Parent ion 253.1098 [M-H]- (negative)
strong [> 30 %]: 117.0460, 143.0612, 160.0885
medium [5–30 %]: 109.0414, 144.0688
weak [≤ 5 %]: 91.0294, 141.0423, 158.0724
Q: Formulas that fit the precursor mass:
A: C14H14N4O (+1.2 ppm), C10H19FO6 (+2.0 ppm), C14H22S2 (+3.1 ppm), C7H11FN10 (+7.3 ppm), C8H16F2N4O3 (-7.8 ppm); 16 CHNOPSFCl formulas within 10 ppm
Q: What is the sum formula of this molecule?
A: C14H14N4O
Q: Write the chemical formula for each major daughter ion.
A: 160.0885 C9H10N3-; 144.0688 C9H8N2-; 143.0612 C9H7N2-; 117.0460 C7H5N2-; 109.0414 C5H5N2O-
Q: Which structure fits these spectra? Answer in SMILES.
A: CC(NC(=O)c1ccc[nH]1)c1nc2ccccc2[nH]1
Q: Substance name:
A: N-[1-(1H-1,3-benzodiazol-2-yl)ethyl]-1H-pyrrole-2-carboxamide
Q: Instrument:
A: Bruker timsTOF Pro 2
Q: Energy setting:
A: 40 eV
Q: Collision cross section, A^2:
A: 159.6
